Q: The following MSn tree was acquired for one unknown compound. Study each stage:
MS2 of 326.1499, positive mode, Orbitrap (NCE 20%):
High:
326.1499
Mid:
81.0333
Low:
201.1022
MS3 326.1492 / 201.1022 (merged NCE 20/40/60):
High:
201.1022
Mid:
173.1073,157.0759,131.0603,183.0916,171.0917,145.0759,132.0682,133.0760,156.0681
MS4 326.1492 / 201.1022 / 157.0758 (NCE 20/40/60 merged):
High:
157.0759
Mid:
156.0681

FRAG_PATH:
C18H20N3O3+, minus C6H7NO2 gives C12H13N2O+, minus C2H4O gives C10H9N2+
adduct	[M+H]+
formula	C18H19N3O3
smiles	O=C(Cn1c(C2CCCO2)nc2ccccc21)NCc1ccco1
